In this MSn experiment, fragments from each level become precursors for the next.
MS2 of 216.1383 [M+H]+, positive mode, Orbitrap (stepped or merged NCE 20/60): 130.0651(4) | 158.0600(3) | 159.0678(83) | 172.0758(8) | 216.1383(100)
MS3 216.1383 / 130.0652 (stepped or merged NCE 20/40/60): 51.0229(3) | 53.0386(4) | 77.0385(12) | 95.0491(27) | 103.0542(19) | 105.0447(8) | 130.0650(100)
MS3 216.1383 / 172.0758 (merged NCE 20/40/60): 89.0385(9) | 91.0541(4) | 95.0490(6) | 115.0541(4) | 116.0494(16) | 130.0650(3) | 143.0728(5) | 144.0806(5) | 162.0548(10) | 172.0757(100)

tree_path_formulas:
C14H18NO+, minus C5H10O gives C9H8N+
C14H18NO+, minus C3H8 gives C11H10NO+
Proposed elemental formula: C14H17NO. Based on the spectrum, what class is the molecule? Organoheterocyclic compounds / Quinolines and derivatives. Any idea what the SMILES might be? CCCCCc1cc(=O)c2ccccc2[nH]1. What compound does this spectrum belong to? 2-Pentyl-1H-quinolin-4-one.
